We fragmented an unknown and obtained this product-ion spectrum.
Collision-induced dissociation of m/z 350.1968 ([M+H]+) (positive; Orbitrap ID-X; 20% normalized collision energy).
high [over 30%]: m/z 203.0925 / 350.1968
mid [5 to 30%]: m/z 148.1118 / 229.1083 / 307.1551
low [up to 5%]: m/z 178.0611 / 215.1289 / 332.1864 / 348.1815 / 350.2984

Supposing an [M+H]+ ion, M works out to 350.1968 - 1.0073 = 349.1895 Da.
14 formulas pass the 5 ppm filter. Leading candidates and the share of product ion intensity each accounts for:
C20H31NS2 -0.8 ppm, 94%
C20H23N5O -2.1 ppm, 99%
C12H25ClFN9 -2.9 ppm, 94%
C17H32FNOS2 -4.0 ppm, 91%
A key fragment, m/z 332.1864, matches C20H22N5+ derived from C20H23N5O and has no counterpart in C20H31NS2.
Going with C20H23N5O here - most fragments fit it, -2.1 ppm off, RDBE 12.
Can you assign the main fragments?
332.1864 C20H22N5+, loss of water (H2O)
307.1551 C18H19N4O+, loss of C2H5N
229.1083 C12H13N4O+, loss of C8H11N
203.0925 C10H11N4O+, loss of C10H13N
148.1118 C10H14N+, loss of C10H10N4O
Pieces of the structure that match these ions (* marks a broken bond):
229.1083 *CCN(CC*)C(=O)c1cc(C)n2nccc2n1
The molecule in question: 1-(2,5-DIMETHYLPHENYL)-4-{7-METHYLPYRAZOLO[1,5-A]PYRIMIDINE-5-CARBONYL}PIPERAZINE (C20H23N5O), SMILES Cc1ccc(C)c(N2CCN(C(=O)c3cc(C)n4nccc4n3)CC2)c1.
